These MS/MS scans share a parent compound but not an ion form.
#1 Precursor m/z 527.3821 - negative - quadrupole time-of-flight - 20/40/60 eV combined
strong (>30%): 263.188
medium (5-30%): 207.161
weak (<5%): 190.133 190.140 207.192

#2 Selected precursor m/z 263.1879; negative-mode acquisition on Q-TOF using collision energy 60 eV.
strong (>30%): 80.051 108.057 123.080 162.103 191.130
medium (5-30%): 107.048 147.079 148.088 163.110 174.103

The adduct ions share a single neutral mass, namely 264.1947 from 527.3821 as [2M-H]-; 264.1952 from 263.1879 as [M-H]-.
formula: C14H24N4O
fragments: from the [2M-H]- precursor, 263.188 C14H23N4O-, 207.161 C11H19N4-, 190.133 C11H16N3-
smiles: c1(CC2CCN(C(=O)CC)CC2)n[nH]c(C(C)C)n1
